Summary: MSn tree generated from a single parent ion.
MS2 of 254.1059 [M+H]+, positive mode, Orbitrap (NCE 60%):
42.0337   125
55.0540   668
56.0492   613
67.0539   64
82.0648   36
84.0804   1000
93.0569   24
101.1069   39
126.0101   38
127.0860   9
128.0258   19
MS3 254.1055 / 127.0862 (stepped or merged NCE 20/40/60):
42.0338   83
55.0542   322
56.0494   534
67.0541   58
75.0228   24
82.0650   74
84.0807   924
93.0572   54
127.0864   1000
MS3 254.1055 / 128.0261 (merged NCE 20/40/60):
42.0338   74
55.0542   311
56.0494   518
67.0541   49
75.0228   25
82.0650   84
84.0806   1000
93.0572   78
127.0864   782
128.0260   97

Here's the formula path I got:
C12H17ClN3O+, minus C6H6ClN gives C6H11N2O+
C12H17ClN3O+, minus C6H10N2O gives C6H7ClN+
Question: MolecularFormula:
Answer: C12H16ClN3O
Question: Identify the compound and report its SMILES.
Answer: O=C(Nc1cccc(Cl)c1)NC1CCNCC1
